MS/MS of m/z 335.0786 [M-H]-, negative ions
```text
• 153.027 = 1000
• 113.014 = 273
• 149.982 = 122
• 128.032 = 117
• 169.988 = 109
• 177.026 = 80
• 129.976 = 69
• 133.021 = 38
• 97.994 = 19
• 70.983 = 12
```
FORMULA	C15H14F2N4OS
FRAGMENTS	128.032 C6H4F2N-
SMILES	CC(CC#N)N(C)C(=O)c1csc(Nc2cc(F)cc(F)c2)n1
INSTRUMENT	Bruker timsTOF Pro 2
COLLISION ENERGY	60 eV
CCS	173.2
